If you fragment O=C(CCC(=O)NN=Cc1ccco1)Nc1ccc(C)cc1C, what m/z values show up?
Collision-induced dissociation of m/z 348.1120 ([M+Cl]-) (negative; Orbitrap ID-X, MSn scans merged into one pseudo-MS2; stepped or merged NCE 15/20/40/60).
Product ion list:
(312.134,33%) [C17H18N3O3-],(202.087,100%) [C12H12NO2-],(174.092,88%) [C11H12NO-],(156.082,41%) [C11H10N-],(146.061,6%) [C9H8NO-],(120.082,24%) [C8H10N-],(109.041,44%) [C5H5N2O-],(81.046,7%) [C4H5N2-]
